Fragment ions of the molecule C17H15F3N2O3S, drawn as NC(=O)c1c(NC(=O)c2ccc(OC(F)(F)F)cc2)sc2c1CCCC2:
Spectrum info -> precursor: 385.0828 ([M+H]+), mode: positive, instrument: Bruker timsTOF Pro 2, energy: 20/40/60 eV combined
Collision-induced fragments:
strong (>30%): 368.058 189.017
medium (5-30%): 385.083 180.047 161.021 95.030
weak (<5%): 370.052 179.063
